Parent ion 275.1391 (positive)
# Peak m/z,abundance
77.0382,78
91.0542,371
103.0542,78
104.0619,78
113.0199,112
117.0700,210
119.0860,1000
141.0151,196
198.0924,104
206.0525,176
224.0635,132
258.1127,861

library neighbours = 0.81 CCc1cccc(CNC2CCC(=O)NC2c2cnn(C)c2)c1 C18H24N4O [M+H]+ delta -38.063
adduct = [M+H]+
neutral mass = 274.1317
formula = C15H18N2O3
name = 2-(2,5-dioxopyrrolidin-3-yl)-N-[2-(3-methylphenyl)ethyl]acetamide
smiles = Cc1cccc(CCNC(=O)CC2CC(=O)NC2=O)c1
instrument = Bruker timsTOF Pro 2
collision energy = 20/40/60 eV combined
ccs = 158.5
